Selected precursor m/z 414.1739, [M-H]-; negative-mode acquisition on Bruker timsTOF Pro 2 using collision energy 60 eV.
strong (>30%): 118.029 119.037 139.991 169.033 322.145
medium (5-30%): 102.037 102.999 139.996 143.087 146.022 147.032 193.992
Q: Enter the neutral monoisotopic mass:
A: 415.1817
Q: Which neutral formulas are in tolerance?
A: C23H29NO4S (-1.3 ppm), C10H25F4N7O6 (+2.2 ppm), C18H32F3NO2S2 (-3.6 ppm), C21H28F3NO2S (+4.6 ppm), C17H31F2NO6S (-6.8 ppm); 105 CHNOPSFCl formulas within 10 ppm
Q: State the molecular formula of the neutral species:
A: C23H29NO4S
Q: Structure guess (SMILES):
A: CCS(=O)(=O)c1ccc(C(C)NC(=O)C2(c3ccc(C)cc3)CCOCC2)cc1
